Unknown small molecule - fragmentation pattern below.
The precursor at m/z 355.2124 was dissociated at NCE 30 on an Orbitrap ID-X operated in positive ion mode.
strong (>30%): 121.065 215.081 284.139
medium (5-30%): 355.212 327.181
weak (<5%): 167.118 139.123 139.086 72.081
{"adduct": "[M+H]+", "formula": "C20H26N4O2", "groups": "amide; methoxy; tertiary amine; benzene ring; pyrrolidine; pyrazole", "smiles": "C1CCCN1C1CCN(C(=O)c2cnn(Cc3ccc(OC)cc3)c2)C1"}
